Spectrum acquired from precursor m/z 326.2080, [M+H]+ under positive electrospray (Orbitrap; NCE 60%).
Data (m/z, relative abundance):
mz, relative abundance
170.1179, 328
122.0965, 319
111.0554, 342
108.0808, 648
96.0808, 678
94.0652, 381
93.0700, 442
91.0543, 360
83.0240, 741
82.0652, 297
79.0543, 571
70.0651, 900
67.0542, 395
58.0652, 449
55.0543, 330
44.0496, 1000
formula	C16H27N3O4
smiles	Cc1noc(C2CCCOC2C2CCN(CC(O)CO)CC2)n1
